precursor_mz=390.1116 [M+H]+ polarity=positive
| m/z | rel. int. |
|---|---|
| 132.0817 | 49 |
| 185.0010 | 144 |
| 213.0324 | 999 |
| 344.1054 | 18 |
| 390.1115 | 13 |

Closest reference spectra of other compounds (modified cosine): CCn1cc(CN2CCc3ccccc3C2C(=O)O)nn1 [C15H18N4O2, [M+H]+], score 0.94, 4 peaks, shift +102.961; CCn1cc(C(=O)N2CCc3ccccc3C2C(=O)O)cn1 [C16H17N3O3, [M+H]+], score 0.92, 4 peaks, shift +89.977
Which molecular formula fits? C20H20ClNO5
Top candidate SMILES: C(C)Oc1c(Cl)cc(C(=O)NC2(C(=O)O)Cc3ccccc3C2)cc1OC
Instrument: Bruker timsTOF Pro 2
Which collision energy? 20 eV
CCS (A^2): 190.7
